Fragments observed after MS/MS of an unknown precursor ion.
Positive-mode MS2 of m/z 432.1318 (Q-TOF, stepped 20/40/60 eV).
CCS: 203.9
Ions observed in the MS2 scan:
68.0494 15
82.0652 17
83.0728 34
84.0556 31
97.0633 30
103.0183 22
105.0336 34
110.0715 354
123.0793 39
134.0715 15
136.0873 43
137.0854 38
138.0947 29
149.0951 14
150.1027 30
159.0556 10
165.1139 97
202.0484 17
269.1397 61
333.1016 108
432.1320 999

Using [M+H]+, the arithmetic 432.1318 - 1.0073 gives 431.1245 Da for M.
10 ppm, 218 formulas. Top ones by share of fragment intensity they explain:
C17H18ClF4N7 -0.7 ppm, 100%
C15H14F5N9O +0.9 ppm, 100%
C20H22FN5OS2 -1.1 ppm, 100%
C17H20F3N5O3S +1.5 ppm, 100%
C16H19F2N5O7 -1.7 ppm, 100%
C17H20F3N5O3S and C17H18ClF4N7 explain the fragments about equally well. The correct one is C17H20F3N5O3S (+1.5 ppm, RDBE 9).
Fragment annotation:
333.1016 C15H17N4O3S+, loss of C2H4F3N
165.1139 C8H13N4+, loss of C9H8F3NO3S
136.0873 C7H10N3+, loss of C10H11F3N2O3S
110.0715 C5H8N3+, loss of C12H13F3N2O3S
105.0336 C7H5O+, loss of C10H16F3N5O2S; benzoyl
84.0556 C3H6N3+, loss of C14H15F3N2O3S
83.0728 C5H9N+, loss of C12H12F3N4O3S
Identified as 4-{[3-(5-methyl-1H-1,2,4-triazol-3-yl)piperidin-1-yl]sulfonyl}-N-(2,2,2-trifluoroethyl)benzamide (C17H20F3N5O3S); SMILES: Cc1nc(C2CCCN(S(=O)(=O)c3ccc(C(=O)NCC(F)(F)F)cc3)C2)n[nH]1
